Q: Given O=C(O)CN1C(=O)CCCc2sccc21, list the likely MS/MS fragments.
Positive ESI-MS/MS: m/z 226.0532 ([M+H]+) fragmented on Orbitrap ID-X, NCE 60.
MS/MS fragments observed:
over 30%: 124.022 [C6H6NS+],119.073,118.065,152.053 [C8H10NS+],136.022 [C7H6NS+],135.026 [C8H7S+],80.049 [C5H6N+],91.054 | 5 to 30%: 97.011 [C5H5S+],137.030 [C7H7NS+],123.026 [C7H7S+],112.022 [C5H6NS+],108.081,107.073,150.037 [C8H8NS+],120.081,149.030 [C8H7NS+],70.995,57.033 [C3H5O+],117.057
